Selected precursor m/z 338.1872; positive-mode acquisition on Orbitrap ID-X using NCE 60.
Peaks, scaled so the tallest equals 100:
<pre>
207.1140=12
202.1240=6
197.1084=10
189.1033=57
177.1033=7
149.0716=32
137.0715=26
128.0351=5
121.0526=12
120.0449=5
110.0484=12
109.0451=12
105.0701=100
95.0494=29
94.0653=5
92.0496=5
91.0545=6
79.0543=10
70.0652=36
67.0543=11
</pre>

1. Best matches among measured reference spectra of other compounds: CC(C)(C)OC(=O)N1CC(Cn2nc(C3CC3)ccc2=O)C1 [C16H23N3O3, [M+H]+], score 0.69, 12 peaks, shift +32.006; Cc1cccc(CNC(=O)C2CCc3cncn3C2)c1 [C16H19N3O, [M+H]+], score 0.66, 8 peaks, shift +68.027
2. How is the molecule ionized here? [M+H]+
3. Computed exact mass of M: 337.1790
4. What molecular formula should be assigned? C20H23N3O2
5. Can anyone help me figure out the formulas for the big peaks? 189.1033 C11H13N2O+; 149.0716 C8H9N2O+; 105.0701 C8H9+; 95.0494 C6H7O+; 70.0652 C4H8N+
6. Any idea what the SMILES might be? Cc1ccccc1CC(=O)N1CC(Cn2nc(C3CC3)ccc2=O)C1
